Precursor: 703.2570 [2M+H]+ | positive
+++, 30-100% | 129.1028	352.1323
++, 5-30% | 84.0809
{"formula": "C16H21N3O4S", "diagnostic_ions": "84.0809 = tetrahydropyridinium (piperidine type)", "groups": "lactam, sulfone, urea, benzene ring", "smiles": "CN1CCCC(NC(=O)NCC2CS(=O)(=O)c3ccccc32)C1=O", "instrument": "Bruker timsTOF Pro 2", "collision_energy": "40 eV", "ccs": "241.7"}
